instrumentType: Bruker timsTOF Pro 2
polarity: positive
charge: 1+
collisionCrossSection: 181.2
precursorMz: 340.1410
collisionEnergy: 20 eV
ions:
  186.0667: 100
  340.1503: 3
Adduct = [M+H]+
Formula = C17H17N5O3
Fragments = 186.0667 C10H8N3O+
Smiles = COC(=O)c1[nH]c(C)cc1NC(=O)c1cnn(-c2ccccn2)c1C
